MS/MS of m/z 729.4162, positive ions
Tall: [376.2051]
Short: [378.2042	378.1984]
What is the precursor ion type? [2M+Na]+. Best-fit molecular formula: C18H31N3O2S. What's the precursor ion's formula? C36H62N6NaO4S2+. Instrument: Bruker timsTOF Pro 2. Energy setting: 20 eV. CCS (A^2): 266.8.
